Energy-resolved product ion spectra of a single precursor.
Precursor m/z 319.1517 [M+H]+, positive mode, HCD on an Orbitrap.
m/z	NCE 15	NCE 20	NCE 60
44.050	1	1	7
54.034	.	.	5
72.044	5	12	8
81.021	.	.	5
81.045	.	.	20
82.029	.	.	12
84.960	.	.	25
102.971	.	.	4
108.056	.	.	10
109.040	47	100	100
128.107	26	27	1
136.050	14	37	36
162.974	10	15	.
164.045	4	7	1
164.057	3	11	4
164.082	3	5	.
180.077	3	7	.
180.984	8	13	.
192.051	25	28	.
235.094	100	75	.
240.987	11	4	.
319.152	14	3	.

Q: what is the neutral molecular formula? C14H18N6O3. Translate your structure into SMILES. Cn1ncc2c(=O)n(CC(=O)N3CCOCC3C3CC3)nnc21.
